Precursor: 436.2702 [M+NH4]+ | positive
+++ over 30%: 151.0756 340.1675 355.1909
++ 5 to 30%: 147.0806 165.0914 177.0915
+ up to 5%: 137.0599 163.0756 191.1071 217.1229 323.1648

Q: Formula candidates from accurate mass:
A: C24H34O6 (+2.0 ppm), C14H35FN6O5S (-2.4 ppm), C19H35ClF4N2O (-2.5 ppm), C22H31FN4O3 (-3.9 ppm); 41 CHNOPSFCl formulas within 5 ppm
Q: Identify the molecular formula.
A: C24H34O6
Q: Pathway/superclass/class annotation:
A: Shikimates and Phenylpropanoids / Lignans / Dibenzylbutane lignans
Q: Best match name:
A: Phyllanthin
Q: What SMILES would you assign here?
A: O(C)c1cc(CC(COC)C(COC)Cc2ccc(OC)c(OC)c2)ccc1OC
Q: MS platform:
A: Orbitrap ID-X
Q: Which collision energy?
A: 20% (normalized)
